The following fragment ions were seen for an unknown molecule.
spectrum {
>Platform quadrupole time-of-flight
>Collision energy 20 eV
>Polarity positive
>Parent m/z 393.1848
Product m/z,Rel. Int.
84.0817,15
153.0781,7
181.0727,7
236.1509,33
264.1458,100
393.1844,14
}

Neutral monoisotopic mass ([M+H]+): 393.1848 - 1.0073 = 392.1775 Da
Of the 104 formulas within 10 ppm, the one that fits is C18H22F2N6O2 (+0.7 ppm, RDBE 10).
Reading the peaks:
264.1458 C12H18N5O2+, loss of C6H5F2N
236.1509 C11H18N5O+, loss of C7H5F2NO
181.0727 C7H9N4O2+, loss of C11H14F2N2
84.0817 C5H10N+, loss of C13H13F2N5O2; tetrahydropyridinium (piperidine type)
The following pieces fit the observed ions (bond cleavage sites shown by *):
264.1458 *C(=O)CN(C)C(=O)c1nnn(C2CCNCC2)c1C
236.1509 *CN(C)C(=O)c1nnn(C2CCNCC2)c1C
181.0727 *C(=O)CN(C)C(=O)c1nnn(*)c1C
84.0817 *C1CCNCC1
We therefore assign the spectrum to Cc1c(C(=O)N(C)CC(=O)Nc2cc(F)cc(F)c2)nnn1C1CCNCC1, a compound of formula C18H22F2N6O2.
